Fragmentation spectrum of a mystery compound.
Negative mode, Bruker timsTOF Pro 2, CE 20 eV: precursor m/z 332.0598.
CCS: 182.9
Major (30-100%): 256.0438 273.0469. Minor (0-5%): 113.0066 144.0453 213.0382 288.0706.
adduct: [M-H]-
formula: C16H15NO5S
groups: carboxylic acid; amide; methoxy; benzene ring; thiophene
smiles: COc1ccsc1C(=O)NC(C(=O)O)c1ccc2c(c1)CCO2
